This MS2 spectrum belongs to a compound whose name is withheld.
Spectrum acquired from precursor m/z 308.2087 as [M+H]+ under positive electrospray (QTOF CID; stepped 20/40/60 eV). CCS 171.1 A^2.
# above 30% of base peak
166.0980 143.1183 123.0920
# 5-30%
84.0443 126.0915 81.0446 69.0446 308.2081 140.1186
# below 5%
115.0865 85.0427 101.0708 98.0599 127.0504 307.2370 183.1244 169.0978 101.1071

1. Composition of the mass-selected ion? C15H26N5O2+
2. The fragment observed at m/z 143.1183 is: C7H15N2O+
3. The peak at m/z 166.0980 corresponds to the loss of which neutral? C7H14N2O
4. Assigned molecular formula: C15H25N5O2
5. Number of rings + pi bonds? 6
6. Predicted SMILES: CC(CNC(=O)NC1CC(=O)N(C(C)C)C1)Cn1cccn1
